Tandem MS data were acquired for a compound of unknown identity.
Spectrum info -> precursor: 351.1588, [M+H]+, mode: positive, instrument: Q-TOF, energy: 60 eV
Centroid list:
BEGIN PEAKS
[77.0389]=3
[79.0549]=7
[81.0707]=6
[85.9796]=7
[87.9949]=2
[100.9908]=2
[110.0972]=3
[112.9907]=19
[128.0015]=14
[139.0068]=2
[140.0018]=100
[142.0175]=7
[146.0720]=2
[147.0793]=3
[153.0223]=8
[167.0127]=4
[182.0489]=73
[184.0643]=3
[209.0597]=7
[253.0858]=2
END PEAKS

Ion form [M+H]+; neutral M computed as 351.1588 - 1.0073 = 350.1515.
71 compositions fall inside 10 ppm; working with C17H23ClN4O2 (+1.6 ppm; RDBE 8).
Working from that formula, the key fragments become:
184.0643 C8H11ClN3+, loss of C9H13NO2
182.0489 C8H9ClN3+, loss of C9H15NO2
153.0223 C7H6ClN2+, loss of C10H18N2O2
142.0175 C5H5ClN3+, loss of C12H19NO2
140.0018 C5H3ClN3+, loss of C12H21NO2
128.0015 C4H3ClN3+, loss of C13H21NO2
112.9907 C4H2ClN2+, loss of C13H22N2O2
81.0707 C6H9+, loss of C11H15ClN4O2
79.0549 C6H7+, loss of C11H17ClN4O2
Formula C17H23ClN4O2 - structure Clc1cnc(N2CCCC2)nc1C(=O)N1CCOC2(CCCC2)C1.
